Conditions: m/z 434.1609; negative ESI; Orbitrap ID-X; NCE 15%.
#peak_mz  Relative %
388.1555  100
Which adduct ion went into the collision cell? [M+HCOO]-
Proposed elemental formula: C24H23NO4
Give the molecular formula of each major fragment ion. 388.1555 C24H22NO4-
Which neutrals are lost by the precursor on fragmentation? CH2O2 (formic acid from the adduct) to 388.1555
Substructure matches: amide, ketone, methoxy, benzene ring
Can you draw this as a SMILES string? c1ccc(NC(=O)c2cccc(OC)c2)cc1OC(CC)C(=O)c1ccccc1
